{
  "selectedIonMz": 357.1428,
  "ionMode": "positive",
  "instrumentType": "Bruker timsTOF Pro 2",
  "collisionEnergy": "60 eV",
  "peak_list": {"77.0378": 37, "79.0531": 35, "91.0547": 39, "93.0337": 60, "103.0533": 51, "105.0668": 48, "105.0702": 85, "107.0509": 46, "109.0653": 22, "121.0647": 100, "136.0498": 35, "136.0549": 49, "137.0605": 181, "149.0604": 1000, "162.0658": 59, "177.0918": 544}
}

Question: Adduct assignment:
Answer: [M+Na]+
Question: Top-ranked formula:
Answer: C17H22N2O5
Question: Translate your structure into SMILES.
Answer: CC(C)(NC(=O)CCN1CCOC1=O)c1ccc2c(c1)OCCO2
